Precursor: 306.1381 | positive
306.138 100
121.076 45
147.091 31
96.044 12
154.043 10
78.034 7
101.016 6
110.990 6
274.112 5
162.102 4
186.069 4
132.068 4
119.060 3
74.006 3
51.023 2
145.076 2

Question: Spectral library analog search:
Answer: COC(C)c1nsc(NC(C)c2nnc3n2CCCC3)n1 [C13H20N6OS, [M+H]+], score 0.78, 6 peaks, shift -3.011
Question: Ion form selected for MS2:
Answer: [M+H]+
Question: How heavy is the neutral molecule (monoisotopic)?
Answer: 305.1310
Question: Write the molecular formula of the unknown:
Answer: C14H19N5OS
Question: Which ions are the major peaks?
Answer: 274.112 C13H16N5S+; 186.069 C7H12N3OS+; 162.102 C9H12N3+; 154.043 C6H8N3S+; 147.091 C9H11N2+; 121.076 C7H9N2+; 101.016 C3H5N2S+; 78.034 C5H4N+
Question: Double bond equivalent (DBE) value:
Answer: 8
Question: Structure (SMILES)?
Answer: COCCc1nsc(N2CCN(c3ccccn3)CC2)n1
Question: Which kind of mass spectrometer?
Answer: Orbitrap ID-X, MSn scans merged into one pseudo-MS2
Question: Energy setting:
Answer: NCE 15/20/40/45/60 merged
